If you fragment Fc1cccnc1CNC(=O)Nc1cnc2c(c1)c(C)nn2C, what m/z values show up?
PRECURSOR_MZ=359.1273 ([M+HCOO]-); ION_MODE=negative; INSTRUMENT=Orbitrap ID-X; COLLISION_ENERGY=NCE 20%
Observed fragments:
(41.9983,714), (44.9980,999), (293.1165,327).
